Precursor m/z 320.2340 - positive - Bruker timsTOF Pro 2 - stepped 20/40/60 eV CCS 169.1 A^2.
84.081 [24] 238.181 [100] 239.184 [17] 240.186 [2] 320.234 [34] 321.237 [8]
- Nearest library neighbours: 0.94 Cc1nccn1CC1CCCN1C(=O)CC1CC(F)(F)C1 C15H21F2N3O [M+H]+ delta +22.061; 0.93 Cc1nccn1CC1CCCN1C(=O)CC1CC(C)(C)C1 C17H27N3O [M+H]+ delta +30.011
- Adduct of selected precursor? [M+H]+
- Neutral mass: 319.2260
- Possible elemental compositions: C18H29N3O2 (+2.3 ppm), C16H34NO3P (-2.8 ppm), C13H27F2N7 (-9.0 ppm); 10 CHNOPSFCl formulas within 10 ppm
- Write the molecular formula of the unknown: C18H29N3O2
- SMILES: Cc1nccn1CC1CCCN1C(=O)CCCC1CCOCC1
